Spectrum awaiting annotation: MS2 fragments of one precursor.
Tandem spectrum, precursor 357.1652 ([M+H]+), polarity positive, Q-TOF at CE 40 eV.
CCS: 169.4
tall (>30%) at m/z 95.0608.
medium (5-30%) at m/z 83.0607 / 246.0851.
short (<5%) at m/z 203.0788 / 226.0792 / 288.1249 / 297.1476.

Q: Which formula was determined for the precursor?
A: C15H20F3N6O+
Q: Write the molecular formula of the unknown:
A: C15H19F3N6O
Q: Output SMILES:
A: Cn1cc(CNC(=O)NCC2CCc3nc(C(F)(F)F)cn3C2)cn1
